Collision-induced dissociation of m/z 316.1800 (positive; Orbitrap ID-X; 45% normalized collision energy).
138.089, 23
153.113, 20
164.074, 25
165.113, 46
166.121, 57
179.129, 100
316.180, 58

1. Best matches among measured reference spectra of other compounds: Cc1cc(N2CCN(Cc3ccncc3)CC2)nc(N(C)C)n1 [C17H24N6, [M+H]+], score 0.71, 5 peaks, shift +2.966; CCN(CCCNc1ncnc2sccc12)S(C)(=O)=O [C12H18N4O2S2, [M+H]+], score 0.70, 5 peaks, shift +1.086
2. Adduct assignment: [M+H]+
3. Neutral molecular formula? C13H25N5O2S
4. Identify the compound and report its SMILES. CCCCS(=O)(=O)NCCNc1cc(NCC)nc(C)n1
